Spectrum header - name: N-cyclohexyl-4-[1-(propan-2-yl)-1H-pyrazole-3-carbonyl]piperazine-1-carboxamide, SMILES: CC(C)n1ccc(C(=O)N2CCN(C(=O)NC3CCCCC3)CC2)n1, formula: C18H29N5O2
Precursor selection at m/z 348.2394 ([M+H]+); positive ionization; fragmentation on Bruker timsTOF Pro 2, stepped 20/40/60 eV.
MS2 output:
{223.1559, 100};{95.0241, 68};{137.0714, 68};{180.1134, 9};{348.2394, 5}.
Ion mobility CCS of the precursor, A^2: 182.4
